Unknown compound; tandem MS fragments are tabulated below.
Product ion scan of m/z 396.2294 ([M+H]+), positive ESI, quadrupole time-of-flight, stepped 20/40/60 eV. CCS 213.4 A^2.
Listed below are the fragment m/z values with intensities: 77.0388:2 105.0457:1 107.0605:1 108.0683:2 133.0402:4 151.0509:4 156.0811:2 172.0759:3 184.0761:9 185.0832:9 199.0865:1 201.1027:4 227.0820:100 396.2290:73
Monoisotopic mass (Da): 395.2209. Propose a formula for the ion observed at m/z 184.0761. C12H10NO+. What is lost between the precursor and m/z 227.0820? C10H19NO. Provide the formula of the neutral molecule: C23H29N3O3. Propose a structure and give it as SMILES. O=C(NCc1ccc(Oc2ccccc2)nc1)NC1CCC2(CCOCC2)CC1.
